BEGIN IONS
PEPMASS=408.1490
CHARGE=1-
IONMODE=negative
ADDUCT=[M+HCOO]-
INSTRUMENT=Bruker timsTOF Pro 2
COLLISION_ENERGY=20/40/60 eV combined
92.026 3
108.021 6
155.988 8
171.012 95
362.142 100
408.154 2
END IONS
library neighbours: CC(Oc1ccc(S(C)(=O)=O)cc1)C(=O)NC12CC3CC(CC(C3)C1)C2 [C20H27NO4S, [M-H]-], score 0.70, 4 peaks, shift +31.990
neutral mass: 363.1504
formula: C19H25NO4S
fragments: 362.142 C19H24NO4S-; 171.012 C7H7O3S-; 155.988 C6H4O3S-; 92.026 C6H4O-
smiles: CS(=O)(=O)c1ccc(OCC(=O)NC23CC4CC(CC(C4)C2)C3)cc1
